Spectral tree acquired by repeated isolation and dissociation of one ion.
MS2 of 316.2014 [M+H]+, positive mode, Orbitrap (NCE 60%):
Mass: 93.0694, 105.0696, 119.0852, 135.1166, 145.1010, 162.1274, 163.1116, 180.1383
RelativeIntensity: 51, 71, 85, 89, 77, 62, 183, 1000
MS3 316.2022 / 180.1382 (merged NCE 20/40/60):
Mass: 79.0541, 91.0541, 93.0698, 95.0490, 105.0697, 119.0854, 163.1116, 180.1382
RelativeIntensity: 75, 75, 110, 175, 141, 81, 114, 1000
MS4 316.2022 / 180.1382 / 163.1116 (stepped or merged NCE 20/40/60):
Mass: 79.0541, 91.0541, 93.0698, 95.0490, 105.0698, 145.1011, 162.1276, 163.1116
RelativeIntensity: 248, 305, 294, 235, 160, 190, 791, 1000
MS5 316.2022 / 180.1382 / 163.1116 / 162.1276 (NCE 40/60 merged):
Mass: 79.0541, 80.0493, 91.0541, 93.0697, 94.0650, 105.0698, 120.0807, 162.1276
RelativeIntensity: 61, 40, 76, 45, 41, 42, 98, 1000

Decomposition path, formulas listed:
C18H26N3O2+, minus C7H8N2O gives C11H18NO+, minus H3N gives C11H15O+
{"formula": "C18H25N3O2", "class": "Carboxylic acids and derivatives / Amino acids, peptides, and analogues", "smiles": "N#CC1CC2CC2N1C(=O)C(N)C12CC3CC(CC(O)(C3)C1)C2", "name": "Saxagliptin"}
